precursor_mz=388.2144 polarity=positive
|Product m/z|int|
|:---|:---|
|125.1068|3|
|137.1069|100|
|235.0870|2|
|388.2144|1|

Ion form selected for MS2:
[M+H]+
Which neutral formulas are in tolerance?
C20H26FN5O2 (+0.2 ppm), C15H27ClFN9 (+2.4 ppm), C16H35Cl2N3O3 (+4.1 ppm), C23H33NS2 (+4.3 ppm); 29 CHNOPSFCl formulas within 5 ppm
Formula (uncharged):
C20H26FN5O2
Formula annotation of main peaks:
137.1069 C8H13N2+
Functional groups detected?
amide, urea, benzene ring, pyrazole, aryl fluoride
Structure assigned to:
2-{3-[(4-FLUOROPHENYL)METHYL]-2-OXOIMIDAZOLIDIN-1-YL}-N-[(3-METHYL-1-PROPYL-1H-PYRAZOL-4-YL)METHYL]ACETAMIDE
Output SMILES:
CCCn1cc(CNC(=O)CN2CCN(Cc3ccc(F)cc3)C2=O)c(C)n1
MS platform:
Orbitrap ID-X
CE:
NCE 15%
